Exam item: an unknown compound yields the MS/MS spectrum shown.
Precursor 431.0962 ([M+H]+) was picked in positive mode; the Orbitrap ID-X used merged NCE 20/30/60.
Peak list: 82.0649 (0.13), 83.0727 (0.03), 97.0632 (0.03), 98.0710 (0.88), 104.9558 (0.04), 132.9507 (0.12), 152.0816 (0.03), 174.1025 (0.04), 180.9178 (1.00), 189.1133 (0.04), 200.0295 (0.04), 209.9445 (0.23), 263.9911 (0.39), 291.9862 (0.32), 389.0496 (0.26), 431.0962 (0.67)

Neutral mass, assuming [M+H]+: 431.0962 - 1.0073 = 430.0889 Da.
Mass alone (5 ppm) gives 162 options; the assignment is C17H23ClN4O3S2, error -2.5 ppm, RDBE 8.
What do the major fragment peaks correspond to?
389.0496 C14H18ClN4O3S2+, loss of propene (C3H6)
291.9862 C10H11ClNO3S2+, loss of C7H13N3
263.9911 C9H11ClNO2S2+, loss of C8H13N3O
209.9445 C5H5ClNO2S2+, loss of C12H19N3O
189.1133 C10H13N4+, loss of C7H11ClO3S2
180.9178 C4H2ClO2S2+, loss of C13H22N4O
174.1025 C10H12N3+, loss of C7H12ClNO3S2
98.0710 C4H8N3+, loss of C13H16ClNO3S2
82.0649 C5H8N+, loss of C12H16ClN3O3S2
Compound: Cc1cc(NC(=O)C2CCN(S(=O)(=O)c3ccc(Cl)s3)CC2)n(C(C)C)n1; Formula: C17H23ClN4O3S2
